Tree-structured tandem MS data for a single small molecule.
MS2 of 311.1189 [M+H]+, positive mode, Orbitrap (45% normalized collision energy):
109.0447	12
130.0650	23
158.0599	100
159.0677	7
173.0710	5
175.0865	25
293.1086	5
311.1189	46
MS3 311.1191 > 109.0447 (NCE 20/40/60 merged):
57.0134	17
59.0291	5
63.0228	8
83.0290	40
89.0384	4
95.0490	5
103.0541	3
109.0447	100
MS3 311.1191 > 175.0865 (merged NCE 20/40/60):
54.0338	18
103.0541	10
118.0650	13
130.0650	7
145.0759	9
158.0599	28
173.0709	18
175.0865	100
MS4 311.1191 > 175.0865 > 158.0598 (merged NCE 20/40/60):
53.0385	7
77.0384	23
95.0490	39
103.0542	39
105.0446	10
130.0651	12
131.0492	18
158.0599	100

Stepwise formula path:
C18H16FN2O2+ -(C11H10N2O2)-> C7H6F+
C18H16FN2O2+ -(C8H5FO)-> C10H11N2O+ -(H3N)-> C10H8NO+
1. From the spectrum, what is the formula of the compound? C18H15FN2O2
2. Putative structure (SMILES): O=C(Cc1ccc(F)cc1)NCc1ccc(-c2ccoc2)nc1
